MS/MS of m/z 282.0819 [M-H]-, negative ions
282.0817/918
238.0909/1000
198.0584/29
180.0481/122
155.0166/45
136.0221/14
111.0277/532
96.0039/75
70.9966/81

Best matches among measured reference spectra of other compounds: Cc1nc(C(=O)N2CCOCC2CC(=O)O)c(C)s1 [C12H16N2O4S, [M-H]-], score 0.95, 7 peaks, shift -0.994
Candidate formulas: C11H14FN5OS (-4.0 ppm), C13H17NO4S (+4.8 ppm), C6H12ClF2N9 (+6.9 ppm), C6H9F4N9 (-8.9 ppm); 28 CHNOPSFCl formulas within 10 ppm
MolecularFormula: C13H17NO4S
What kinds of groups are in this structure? carboxylic acid; amide; morpholine; thiophene
Structure, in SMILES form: Cc1scc(C(=O)N2CCOCC2CC(=O)O)c1C
Which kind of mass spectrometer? Bruker timsTOF Pro 2
CE: 20/40/60 eV combined
Collision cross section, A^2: 168.2
